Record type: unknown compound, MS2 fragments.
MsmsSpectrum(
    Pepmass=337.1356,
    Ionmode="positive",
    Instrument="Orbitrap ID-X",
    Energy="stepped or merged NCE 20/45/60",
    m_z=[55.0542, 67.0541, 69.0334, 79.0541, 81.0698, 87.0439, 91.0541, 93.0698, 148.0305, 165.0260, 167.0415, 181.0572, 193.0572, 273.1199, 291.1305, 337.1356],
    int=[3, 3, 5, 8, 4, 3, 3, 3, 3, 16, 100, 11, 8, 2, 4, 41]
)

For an [M+H]+ ion, the uncharged species has mass 337.1356 - 1.0073 = 336.1283 Da.
Within 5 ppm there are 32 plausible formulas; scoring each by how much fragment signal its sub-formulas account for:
C11H20N4O8 +0.6 ppm, 89%
C17H18F2N2O3 -0.7 ppm, 98%
C11H19F2N6O2P +2.4 ppm, 81%
C10H15F3N8O2 +3.9 ppm, 81%
C12H21FN4O4S +4.7 ppm, 86%
best_formula=C17H18F2N2O3 ppm_error=-0.7 rdbe=9
Working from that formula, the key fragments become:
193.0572 C10H7F2N2+, loss of C7H12O3
181.0572 C9H7F2N2+, loss of C8H12O3
167.0415 C8H5F2N2+, loss of C9H14O3
165.0260 C8H3F2N2+, loss of C9H16O3
81.0698 C6H9+, loss of C11H10F2N2O3
79.0541 C6H7+, loss of C11H12F2N2O3
69.0334 C4H5O+, loss of C13H14F2N2O2
Note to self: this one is N#Cc1cc(F)c(N2CCC(C3CCC(C(=O)O)O3)CC2)c(F)c1, C17H18F2N2O3.
